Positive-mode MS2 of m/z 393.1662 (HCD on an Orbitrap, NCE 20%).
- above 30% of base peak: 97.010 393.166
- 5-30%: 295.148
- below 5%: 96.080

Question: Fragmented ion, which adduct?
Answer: [M+H]+
Question: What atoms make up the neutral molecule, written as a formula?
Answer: C20H28N2O2S2
Question: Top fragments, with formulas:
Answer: 295.148 C15H23N2O2S+; 97.010 C5H5S+; 96.080 C6H10N+
Question: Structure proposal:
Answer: CC(C)c1ccc(S(=O)(=O)NCC2CCN(Cc3cccs3)CC2)cc1
